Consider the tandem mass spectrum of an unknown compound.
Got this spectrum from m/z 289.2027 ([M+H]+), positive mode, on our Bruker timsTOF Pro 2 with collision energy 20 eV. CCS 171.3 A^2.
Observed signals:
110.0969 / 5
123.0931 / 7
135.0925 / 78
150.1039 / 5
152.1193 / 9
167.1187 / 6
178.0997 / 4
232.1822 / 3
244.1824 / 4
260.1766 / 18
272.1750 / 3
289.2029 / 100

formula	C16H24N4O
smiles	Cn1nc(C2CC2)cc1CNC(=O)C1NCC12CCCC2
